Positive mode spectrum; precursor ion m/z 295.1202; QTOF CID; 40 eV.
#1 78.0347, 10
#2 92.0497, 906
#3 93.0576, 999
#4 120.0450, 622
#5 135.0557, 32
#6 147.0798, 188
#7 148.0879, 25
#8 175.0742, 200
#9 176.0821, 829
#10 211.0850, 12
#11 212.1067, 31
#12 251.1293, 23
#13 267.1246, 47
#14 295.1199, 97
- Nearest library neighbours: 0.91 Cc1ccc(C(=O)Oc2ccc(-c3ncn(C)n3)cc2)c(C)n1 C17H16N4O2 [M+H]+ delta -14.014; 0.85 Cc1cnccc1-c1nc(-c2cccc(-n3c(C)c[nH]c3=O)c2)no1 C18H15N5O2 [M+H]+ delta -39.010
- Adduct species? [M+H]+
- What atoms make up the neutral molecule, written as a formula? C16H14N4O2
- What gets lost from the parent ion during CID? CO (carbon monoxide) to 267.1246
- Canonical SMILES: Cc1ncccc1C(=O)Oc1ccc(-c2ncn(C)n2)cc1
